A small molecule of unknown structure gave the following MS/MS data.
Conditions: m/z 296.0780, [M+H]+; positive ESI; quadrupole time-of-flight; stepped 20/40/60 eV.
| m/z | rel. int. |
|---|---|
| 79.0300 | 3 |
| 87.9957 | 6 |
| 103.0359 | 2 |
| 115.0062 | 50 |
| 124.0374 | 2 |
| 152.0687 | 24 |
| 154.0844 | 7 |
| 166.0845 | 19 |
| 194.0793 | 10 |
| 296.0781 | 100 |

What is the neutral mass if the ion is [M+H]+? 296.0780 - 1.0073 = 295.0707 Da.
43 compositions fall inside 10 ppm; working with C11H13ClF3N3O (+2.7 ppm; RDBE 5).
Fragment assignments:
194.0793 C8H11F3NO+, loss of C3H3ClN2
166.0845 C7H11F3N+, loss of C4H3ClN2O
154.0844 C6H11F3N+, loss of C5H3ClN2O
152.0687 C6H9F3N+, loss of C5H5ClN2O
115.0062 C4H4ClN2+, loss of C7H10F3NO
Matched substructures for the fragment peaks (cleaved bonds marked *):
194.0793 *CC(=O)N1CCCC(C(F)(F)F)C1
154.0844 *N1CCCC(C(F)(F)F)C1
152.0687 *N1CCCC(C(F)(F)F)C1
115.0062 *Cn1cc(Cl)cn1
We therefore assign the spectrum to O=C(Cn1cc(Cl)cn1)N1CCCC(C(F)(F)F)C1, a compound of formula C11H13ClF3N3O.
